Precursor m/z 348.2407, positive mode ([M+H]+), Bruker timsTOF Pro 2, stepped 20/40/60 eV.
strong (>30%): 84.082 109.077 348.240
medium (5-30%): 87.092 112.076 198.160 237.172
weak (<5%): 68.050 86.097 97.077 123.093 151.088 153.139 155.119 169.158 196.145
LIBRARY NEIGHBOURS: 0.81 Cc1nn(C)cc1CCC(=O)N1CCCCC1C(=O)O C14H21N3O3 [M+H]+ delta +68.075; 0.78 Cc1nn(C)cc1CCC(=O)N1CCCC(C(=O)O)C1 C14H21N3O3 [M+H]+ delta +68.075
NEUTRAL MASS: 347.2321
CANDIDATE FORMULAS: C15H30FN5O3 (+0.4 ppm), C18H29N5O2 (+3.7 ppm), C15H33N5O2S (-6.0 ppm), C17H33NO6 (+7.6 ppm); 13 CHNOPSFCl formulas within 10 ppm
FORMULA: C18H29N5O2
FRAGMENTS: 237.172 C12H21N4O+; 198.160 C10H20N3O+; 112.076 C6H10NO+; 109.077 C6H9N2+; 87.092 C4H11N2+; 86.097 C5H12N+; 84.082 C5H10N+
GROUPS: amide, lactam, tertiary amine, piperazine, pyrazole
SMILES: Cc1n[nH]c(C)c1CCC(=O)N1CCN(C2CCCCNC2=O)CC1
